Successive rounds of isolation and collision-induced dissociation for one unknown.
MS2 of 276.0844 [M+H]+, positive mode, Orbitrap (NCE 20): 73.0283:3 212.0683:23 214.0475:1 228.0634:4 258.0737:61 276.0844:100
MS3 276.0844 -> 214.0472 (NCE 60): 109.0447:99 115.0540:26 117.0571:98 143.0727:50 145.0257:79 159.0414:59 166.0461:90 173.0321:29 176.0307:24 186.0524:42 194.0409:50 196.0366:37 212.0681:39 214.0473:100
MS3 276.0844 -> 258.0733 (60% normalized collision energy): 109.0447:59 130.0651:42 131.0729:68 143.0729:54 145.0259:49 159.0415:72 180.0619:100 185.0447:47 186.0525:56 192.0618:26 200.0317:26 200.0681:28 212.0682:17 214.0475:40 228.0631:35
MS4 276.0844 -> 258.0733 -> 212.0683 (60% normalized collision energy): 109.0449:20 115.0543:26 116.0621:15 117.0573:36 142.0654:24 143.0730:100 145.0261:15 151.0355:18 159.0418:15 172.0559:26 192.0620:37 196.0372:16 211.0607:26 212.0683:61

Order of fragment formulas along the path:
C12H13F3NO3+ -(C2H6O2)-> C10H7F3NO+
C12H13F3NO3+ -(H2O)-> C12H11F3NO2+ -(CH2O2)-> C11H9F3N+
Q: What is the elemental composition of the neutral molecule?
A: C12H12F3NO3
Q: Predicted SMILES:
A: O=C(O)c1cc(C(F)(F)F)ccc1N1CCOCC1
